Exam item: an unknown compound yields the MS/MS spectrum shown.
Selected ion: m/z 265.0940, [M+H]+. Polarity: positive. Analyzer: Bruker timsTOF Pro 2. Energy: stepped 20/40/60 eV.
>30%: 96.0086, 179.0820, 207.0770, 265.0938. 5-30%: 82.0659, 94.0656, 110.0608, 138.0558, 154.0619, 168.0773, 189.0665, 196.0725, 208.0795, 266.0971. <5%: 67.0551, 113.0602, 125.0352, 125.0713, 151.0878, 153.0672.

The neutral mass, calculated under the [M+H]+ assumption, is 265.0940 - 1.0073 = 264.0867 Da.
Got 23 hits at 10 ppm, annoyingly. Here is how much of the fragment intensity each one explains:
C8H13FN4O5 -1.0 ppm, 41%
C9H17N2O5P -3.0 ppm, 40%
C11H12N4O4 +3.3 ppm, 86%
C8H16N4O4S -9.5 ppm, 39%
Most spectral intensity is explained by C11H12N4O4; it sits at +3.3 ppm with RDBE 8.
Main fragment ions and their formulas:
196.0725 C8H10N3O3+, loss of C3H3NO
179.0820 C9H11N2O2+, loss of C2H2N2O2
110.0608 C6H8NO+, loss of C5H5N3O3
96.0086 C4H2NO2+, loss of C7H11N3O2
94.0656 C6H8N+, loss of C5H5N3O4
Answer: 5-[1-(1,2-oxazole-3-carbonyl)piperidin-3-yl]-2,3-dihydro-1,3,4-oxadiazol-2-one; C11H12N4O4; O=C(c1ccon1)N1CCCC(c2n[nH]c(=O)o2)C1
